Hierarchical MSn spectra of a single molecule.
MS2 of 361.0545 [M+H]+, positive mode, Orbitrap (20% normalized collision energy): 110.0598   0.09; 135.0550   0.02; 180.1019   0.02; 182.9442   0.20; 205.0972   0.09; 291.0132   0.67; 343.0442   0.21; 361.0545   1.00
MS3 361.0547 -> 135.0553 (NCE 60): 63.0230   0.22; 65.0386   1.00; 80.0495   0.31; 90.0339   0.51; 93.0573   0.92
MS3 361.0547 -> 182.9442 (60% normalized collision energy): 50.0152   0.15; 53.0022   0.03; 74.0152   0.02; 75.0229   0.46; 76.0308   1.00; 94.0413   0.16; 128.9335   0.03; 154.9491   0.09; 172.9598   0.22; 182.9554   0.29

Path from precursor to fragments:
C17H18BrN2O2+ -(C10H11BrO)-> C7H7N2O+
C17H18BrN2O2+ -(C10H14N2O)-> C7H4BrO+
What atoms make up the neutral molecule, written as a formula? C17H17BrN2O2. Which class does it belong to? Anilides. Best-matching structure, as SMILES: N(C(=O)CCC)c1cccc(NC(=O)c2ccccc2Br)c1.
